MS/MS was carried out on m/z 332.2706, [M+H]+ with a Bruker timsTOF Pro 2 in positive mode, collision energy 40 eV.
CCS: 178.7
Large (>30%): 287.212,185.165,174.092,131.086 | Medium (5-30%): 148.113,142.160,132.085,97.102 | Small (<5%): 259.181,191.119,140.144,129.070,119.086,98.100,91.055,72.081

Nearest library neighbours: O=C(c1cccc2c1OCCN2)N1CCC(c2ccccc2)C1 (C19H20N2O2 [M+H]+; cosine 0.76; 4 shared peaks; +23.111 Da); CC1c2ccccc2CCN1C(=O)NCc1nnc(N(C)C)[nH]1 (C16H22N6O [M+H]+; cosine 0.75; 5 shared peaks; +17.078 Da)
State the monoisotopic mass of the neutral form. 331.2624
Which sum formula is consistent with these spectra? C20H33N3O
Formula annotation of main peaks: 287.212 C18H27N2O+; 185.165 C10H21N2O+; 174.092 C11H12NO+
Neutral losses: C2H7N (dimethylamine or ethylamine) to 287.212
Unsaturation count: 6
What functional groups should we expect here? tertiary amine; urea; benzene ring
Candidate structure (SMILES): CN(C)CCC(NC(=O)N1CCc2ccccc2CC1)C(C)(C)C
Q: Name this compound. N-[1-(dimethylamino)-4,4-dimethylpentan-3-yl]-2,3,4,5-tetrahydro-1H-3-benzazepine-3-carboxamide
